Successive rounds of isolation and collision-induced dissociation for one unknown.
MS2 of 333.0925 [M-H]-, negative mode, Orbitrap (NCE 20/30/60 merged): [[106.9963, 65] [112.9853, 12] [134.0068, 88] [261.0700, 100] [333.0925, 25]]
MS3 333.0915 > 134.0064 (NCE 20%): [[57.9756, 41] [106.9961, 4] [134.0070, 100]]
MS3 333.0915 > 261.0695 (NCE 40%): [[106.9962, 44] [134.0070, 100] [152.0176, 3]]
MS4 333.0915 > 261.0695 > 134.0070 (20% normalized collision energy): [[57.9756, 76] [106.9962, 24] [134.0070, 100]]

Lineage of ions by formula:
C16H17N2O4S- -(C9H13NO4)-> C7H4NS-
C16H17N2O4S- -(C3H4O2)-> C13H13N2O2S- -(C6H9NO2)-> C7H4NS-
Question: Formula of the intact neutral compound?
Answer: C16H18N2O4S
Question: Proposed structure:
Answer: O=C(O)CCN(C(=O)c1cccc2scnc12)C1CCOCC1
